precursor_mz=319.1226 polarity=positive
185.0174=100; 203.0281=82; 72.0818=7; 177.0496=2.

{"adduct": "[M+H]+", "formula": "C15H18N4O2S", "diagnostic_ions": "72.0818 = valine immonium", "smiles": "CC(C)C(NC(=O)Nc1csnc1-c1ccccc1)C(N)=O", "instrument": "Bruker timsTOF Pro 2", "collision_energy": "40 eV", "ccs": "173.6"}
